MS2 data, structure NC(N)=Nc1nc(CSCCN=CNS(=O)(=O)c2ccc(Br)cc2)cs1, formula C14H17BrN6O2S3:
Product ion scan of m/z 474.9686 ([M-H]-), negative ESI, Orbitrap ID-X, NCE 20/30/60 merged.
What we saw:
mz:
260.9327; 320.9358; 457.9399; 169.9605; 474.9668; 223.0110; 111.0020; 78.9184; 432.9447; 138.0129; 168.9770; 66.0093; 169.9851; 57.9753; 58.9956; 196.9712
rel. int.:
100; 87; 81; 80; 72; 44; 40; 36; 31; 30; 18; 18; 15; 14; 10; 9
ion:
-; C9H10BrN2O2S2-; C14H13BrN5O2S3-; -; C14H16BrN6O2S3-; -; C4H3N2S-; Br-; -; C5H4N3S-; C5H3N3S2-; -; C5H4N3S2-; -; C2H3S-; -
